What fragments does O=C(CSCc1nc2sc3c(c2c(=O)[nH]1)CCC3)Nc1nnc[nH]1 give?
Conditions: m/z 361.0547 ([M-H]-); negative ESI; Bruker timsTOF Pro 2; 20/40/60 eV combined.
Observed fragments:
83.0371 67 C2H3N4-
109.0161 25 C3HN4O-
125.0470 20 C4H5N4O-
127.0090 8 C3H3N4S-
136.0233 4
148.0225 5
155.0035 50 C4H3N4OS-
160.0222 3
162.0377 2
164.0181 4
203.0287 7 C10H7N2OS-
205.0446 57 C10H9N2OS-
235.0008 100 C10H7N2OS2-
277.0111 7 C12H9N2O2S2-
327.0676 48
361.0558 27 C14H13N6O2S2-
